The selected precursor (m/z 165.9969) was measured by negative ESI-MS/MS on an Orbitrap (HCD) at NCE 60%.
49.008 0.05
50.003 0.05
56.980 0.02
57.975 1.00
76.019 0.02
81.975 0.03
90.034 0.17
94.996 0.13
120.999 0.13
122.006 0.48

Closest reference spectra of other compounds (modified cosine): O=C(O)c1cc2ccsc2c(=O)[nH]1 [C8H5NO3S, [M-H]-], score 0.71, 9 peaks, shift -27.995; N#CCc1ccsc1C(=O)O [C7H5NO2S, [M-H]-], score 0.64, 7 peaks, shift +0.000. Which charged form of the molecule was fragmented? [M-H]-. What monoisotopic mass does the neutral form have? 167.0041. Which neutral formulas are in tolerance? C7H5NO2S (+0.5 ppm). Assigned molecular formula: C7H5NO2S. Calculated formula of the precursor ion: C7H4NO2S-. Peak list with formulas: 122.006 C6H4NS-; 120.999 C6H3NS-. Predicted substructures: carboxylic acid; thiophene. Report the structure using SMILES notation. O=C(O)c1cc2ccsc2[nH]1.
